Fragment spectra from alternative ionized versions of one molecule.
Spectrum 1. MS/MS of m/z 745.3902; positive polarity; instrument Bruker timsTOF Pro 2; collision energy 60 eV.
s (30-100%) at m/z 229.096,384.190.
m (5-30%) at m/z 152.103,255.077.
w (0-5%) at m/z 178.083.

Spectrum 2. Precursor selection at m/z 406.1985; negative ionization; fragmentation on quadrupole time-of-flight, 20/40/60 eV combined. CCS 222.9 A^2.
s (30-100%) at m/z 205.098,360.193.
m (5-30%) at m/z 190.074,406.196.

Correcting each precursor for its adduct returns 361.2005 from 745.3902 as [2M+Na]+, 361.2003 from 406.1985 as [M+HCOO]-.
1. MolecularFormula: C19H27N3O4
2. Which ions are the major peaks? from the [2M+Na]+ precursor, 384.190 C19H27N3NaO4+, 229.096 C13H13N2O2+
3. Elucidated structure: COC(=O)c1ccc(CNC(=O)NC2CCCCC2OC)nc1C1CC1
